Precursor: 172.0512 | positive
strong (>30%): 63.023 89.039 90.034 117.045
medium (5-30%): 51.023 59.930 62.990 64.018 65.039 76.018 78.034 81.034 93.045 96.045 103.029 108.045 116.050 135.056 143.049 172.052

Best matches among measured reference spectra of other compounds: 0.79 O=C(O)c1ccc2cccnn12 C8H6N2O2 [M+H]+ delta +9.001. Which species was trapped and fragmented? [M+H-H2O]+. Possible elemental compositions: C4H10F3N3S (-1.4 ppm), C6H8FN3O3 (-2.5 ppm), C9H7N3O2 (+3.5 ppm). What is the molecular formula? C9H7N3O2. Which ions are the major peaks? 108.045 C6H6NO+; 96.045 C5H6NO+; 90.034 C6H4N+; 78.034 C5H4N+; 63.023 C5H3+. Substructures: carboxylic acid; pyridine; pyrazole. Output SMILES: O=C(O)c1cccnc1-n1cccn1. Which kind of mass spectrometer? Orbitrap ID-X. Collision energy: NCE 60.
